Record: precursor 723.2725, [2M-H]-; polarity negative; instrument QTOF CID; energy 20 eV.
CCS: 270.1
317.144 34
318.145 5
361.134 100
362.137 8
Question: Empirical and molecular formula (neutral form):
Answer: C17H22N4O3S
Question: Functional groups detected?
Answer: carboxylic acid; amide; piperidine; pyrazole; thiazole
Question: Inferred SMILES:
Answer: CC(C)(C)c1cc(C(=O)N2CCC(c3ncc(C(=O)O)s3)CC2)[nH]n1
